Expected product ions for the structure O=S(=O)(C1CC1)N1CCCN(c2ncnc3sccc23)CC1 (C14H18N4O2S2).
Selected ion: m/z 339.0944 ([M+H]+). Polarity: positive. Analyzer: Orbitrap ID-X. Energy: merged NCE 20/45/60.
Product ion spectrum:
* {83.0728, 14} <C5H9N+>
* {152.0275, 12} <C6H6N3S+>
* {164.0276, 51} <C7H6N3S+>
* {165.0355, 15} <C7H7N3S+>
* {178.0433, 20} <C8H8N3S+>
* {179.0512, 40} <C8H9N3S+>
* {192.0590, 13} <C9H10N3S+>
* {339.0940, 100} <C14H19N4O2S2+>
